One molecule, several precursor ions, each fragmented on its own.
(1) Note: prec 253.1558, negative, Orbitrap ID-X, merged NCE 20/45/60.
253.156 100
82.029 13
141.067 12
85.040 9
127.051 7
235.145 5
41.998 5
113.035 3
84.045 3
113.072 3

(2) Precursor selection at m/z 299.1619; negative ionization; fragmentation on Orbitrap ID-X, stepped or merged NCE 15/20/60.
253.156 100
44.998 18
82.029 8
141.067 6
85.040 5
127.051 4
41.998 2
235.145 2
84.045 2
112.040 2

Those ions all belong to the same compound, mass 254.1631 from 253.1558 as [M-H]-; 254.1637 from 299.1619 as [M+HCOO]-.
1. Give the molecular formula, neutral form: C13H22N2O3
2. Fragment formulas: from the [M-H]- precursor, 235.145 C13H19N2O2-; 141.067 C6H9N2O2-; 127.051 C5H7N2O2-; 85.040 C3H5N2O-; 82.029 C4H4NO-
3. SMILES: CC1CCCC(O)(CNC(=O)C2CCC(=O)N2)C1
